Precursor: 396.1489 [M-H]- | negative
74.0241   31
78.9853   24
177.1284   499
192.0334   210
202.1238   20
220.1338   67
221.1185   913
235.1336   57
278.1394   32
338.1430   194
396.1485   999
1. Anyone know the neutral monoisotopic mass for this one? 397.1559
2. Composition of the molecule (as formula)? C19H27NO6S
3. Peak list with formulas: 221.1185 C13H17O3-; 192.0334 C6H10NO4S-; 177.1284 C12H17O-
4. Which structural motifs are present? ester; amide; sulfone; phenol; benzene ring
5. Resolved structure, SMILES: CC(C)c1cc(C(=O)OCC(=O)NC2CCS(=O)(=O)C2)c(O)c(C(C)C)c1
6. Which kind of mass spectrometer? Bruker timsTOF Pro 2
7. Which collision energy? 20/40/60 eV combined
8. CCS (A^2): 197.4
